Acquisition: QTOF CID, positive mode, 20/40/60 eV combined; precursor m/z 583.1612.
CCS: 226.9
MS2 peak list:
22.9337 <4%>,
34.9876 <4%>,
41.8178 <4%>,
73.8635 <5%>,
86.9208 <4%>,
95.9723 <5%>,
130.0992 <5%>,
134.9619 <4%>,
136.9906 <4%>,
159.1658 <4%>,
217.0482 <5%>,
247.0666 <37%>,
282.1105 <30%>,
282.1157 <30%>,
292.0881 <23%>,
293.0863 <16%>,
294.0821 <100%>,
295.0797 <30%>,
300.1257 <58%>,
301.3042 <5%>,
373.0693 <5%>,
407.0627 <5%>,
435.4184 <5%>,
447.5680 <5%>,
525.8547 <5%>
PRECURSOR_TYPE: [2M+H]+
What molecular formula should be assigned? C14H14ClN3O2
Precursor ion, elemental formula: C28H29Cl2N6O4+
Identify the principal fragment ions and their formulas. 136.9906 C6H2ClN2+
2D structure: Cn1cc(Cl)cc1C(=O)Nc1ccc(CC(N)=O)cc1
